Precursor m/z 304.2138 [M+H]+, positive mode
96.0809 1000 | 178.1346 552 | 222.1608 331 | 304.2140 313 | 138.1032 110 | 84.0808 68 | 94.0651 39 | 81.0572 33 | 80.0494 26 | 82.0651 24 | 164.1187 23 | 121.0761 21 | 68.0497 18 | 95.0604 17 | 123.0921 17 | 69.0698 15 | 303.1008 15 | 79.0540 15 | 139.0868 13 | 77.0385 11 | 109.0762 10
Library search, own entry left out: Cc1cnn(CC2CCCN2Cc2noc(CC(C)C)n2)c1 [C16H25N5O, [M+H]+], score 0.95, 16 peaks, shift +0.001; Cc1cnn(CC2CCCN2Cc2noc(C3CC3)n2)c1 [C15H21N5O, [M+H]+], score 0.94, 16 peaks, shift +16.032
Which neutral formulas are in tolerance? C13H26FN5O2 (-1.7 ppm), C16H25N5O (+2.0 ppm), C14H30N3O2P (-3.4 ppm), C13H29N5OS (-9.1 ppm); 8 CHNOPSFCl formulas within 10 ppm
Which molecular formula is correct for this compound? C16H25N5O
Calculated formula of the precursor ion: C16H26N5O+
Substructure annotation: tertiary amine; pyrrolidine; pyrazole
Suggested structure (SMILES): Cc1cnn(CC2CCCN2Cc2noc(C(C)(C)C)n2)c1
Structure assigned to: 5-tert-butyl-3-({2-[(4-methyl-1H-pyrazol-1-yl)methyl]pyrrolidin-1-yl}methyl)-1,2,4-oxadiazole
Instrument: Bruker timsTOF Pro 2
Collision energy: stepped 20/40/60 eV
CCS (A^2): 176.3
